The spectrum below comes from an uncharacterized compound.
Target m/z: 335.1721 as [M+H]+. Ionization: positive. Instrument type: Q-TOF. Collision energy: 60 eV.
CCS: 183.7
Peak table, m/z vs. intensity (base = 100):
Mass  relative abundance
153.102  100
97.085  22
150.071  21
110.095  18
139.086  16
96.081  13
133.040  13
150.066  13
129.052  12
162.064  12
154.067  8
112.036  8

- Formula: C16H22N4O4
- Translate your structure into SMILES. COC(=O)CN(CC(=O)Nc1ccc2[nH]c(=O)[nH]c2c1)C(C)(C)C
